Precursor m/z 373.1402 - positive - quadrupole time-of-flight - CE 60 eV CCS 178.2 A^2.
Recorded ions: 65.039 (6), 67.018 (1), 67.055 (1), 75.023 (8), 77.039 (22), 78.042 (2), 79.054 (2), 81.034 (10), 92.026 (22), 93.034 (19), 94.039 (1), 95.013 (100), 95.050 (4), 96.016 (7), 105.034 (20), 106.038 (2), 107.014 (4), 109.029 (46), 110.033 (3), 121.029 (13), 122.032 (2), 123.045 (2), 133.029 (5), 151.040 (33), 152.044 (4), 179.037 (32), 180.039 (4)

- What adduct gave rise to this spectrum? [M+H]+
- Formulas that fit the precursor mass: C15H16F4N6O (+2.0 ppm), C19H20N2O6 (+2.1 ppm), C15H24F4N2S2 (+3.3 ppm), C11H25ClN6O4S (-4.6 ppm); 108 CHNOPSFCl formulas within 10 ppm
- Molecular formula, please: C19H20N2O6
- Ring/double-bond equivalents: 11
- Structural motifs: carboxylic acid, amide, benzene ring, piperidine, furan
- Output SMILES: O=C(O)COc1cccc(C(=O)NC2CCN(C(=O)c3ccoc3)CC2)c1
